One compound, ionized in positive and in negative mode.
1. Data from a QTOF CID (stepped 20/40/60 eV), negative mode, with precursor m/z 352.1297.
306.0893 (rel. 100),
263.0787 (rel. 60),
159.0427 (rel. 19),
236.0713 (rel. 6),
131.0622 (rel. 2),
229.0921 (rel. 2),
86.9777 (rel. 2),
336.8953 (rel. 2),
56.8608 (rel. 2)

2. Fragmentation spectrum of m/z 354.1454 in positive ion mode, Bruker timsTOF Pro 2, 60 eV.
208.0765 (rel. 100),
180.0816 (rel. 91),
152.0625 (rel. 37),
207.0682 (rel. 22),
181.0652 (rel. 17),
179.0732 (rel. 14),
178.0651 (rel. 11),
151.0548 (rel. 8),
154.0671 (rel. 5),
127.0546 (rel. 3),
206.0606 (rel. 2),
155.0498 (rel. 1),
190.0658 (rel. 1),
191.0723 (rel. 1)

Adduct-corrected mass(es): 353.1370 from 352.1297 as [M-H]-, 353.1381 from 354.1454 as [M+H]+.
Best-fit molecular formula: C19H19N3O4. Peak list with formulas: from the [M-H]- precursor, 306.0893 C17H12N3O3-; 236.0713 C15H10NO2-. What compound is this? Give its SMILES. CCOC(=O)NCC(=O)NC(c1cccnc1)c1cc2ccccc2o1. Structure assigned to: ethyl N-({[(1-benzofuran-2-yl)(pyridin-3-yl)methyl]carbamoyl}methyl)carbamate.
